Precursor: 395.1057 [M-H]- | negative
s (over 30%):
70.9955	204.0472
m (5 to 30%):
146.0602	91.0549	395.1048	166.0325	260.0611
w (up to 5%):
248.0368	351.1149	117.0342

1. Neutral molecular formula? C21H20N2O4S
2. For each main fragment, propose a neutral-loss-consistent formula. 204.0472 C11H10NOS-, 146.0602 C9H8NO-, 91.0549 C7H7-
3. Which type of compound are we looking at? Carboxylic acids and derivatives / Amino acids, peptides, and analogues
4. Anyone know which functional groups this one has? carboxylic acid; amide; methoxy; benzene ring; thiazole
5. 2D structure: COc1cccc(-c2nc(C)c(C(=O)NC(Cc3ccccc3)C(=O)O)s2)c1
6. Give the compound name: EiM08-12838
7. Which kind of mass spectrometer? Orbitrap ID-X, MSn scans merged into one pseudo-MS2
8. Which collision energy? NCE 20/30/40/60 merged
